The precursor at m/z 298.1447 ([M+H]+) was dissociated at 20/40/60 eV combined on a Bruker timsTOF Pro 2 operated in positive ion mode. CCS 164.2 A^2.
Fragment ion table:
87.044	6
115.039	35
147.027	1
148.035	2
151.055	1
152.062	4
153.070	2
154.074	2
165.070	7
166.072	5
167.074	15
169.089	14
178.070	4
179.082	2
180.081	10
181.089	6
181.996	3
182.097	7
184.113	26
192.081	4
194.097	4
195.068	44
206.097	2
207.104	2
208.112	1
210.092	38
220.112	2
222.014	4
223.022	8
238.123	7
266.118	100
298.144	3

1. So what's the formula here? C18H19NO3
2. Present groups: ester; amide; methoxy; benzene ring
3. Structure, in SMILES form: COC(=O)CCC(=O)N(C)c1ccccc1-c1ccccc1
